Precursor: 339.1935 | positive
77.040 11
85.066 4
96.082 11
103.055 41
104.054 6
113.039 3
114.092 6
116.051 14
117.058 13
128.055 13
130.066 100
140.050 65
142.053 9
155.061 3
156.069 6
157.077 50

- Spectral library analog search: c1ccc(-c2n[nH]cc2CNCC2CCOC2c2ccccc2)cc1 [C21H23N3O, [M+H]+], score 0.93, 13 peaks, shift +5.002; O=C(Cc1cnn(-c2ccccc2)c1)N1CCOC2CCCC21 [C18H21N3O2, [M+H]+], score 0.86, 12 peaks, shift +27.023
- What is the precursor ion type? [M+H]+
- MONOISOTOPIC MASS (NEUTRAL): 338.1855
- Which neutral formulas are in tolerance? C18H22N6O (+2.1 ppm), C14H27FN2O6 (+2.7 ppm), C18H30N2S2 (+3.5 ppm), C16H32FO2PS (+5.2 ppm), C19H27FO4 (-9.2 ppm); 35 CHNOPSFCl formulas within 10 ppm
- Candidate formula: C18H22N6O
- Which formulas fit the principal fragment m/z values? 157.077 C10H9N2+, 140.050 C10H6N+, 96.082 C6H10N+
- Diagnostic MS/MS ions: 77.040 = phenyl
- Functional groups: alcohol, tertiary amine, benzene ring, piperidine, pyrazole
- SMILES: c1[nH]nc(-c2ccccc2)c1CN1CCCC(O)(Cn2ccnn2)C1
- MS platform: Bruker timsTOF Pro 2
- CE: 60 eV
- Collision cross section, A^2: 173.6
